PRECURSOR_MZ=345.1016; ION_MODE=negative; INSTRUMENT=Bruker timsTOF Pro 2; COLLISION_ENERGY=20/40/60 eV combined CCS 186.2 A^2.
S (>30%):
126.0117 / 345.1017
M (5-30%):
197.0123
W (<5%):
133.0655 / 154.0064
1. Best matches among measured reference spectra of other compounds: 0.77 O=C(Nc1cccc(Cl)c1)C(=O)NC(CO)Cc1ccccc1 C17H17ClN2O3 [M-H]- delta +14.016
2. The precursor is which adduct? [M-H]-
3. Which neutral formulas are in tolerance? C18H19ClN2O3 (+1.3 ppm), C12H23FO8S (-2.6 ppm), C14H17F3N4OS (+3.9 ppm), C12H14N10OS (+4.6 ppm); 89 CHNOPSFCl formulas within 10 ppm
4. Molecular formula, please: C18H19ClN2O3
5. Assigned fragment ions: 197.0123 C8H6ClN2O2-; 126.0117 C6H5ClN-
6. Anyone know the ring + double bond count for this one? 10
7. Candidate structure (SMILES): O=C(NCC(CCO)c1ccccc1)C(=O)Nc1cccc(Cl)c1
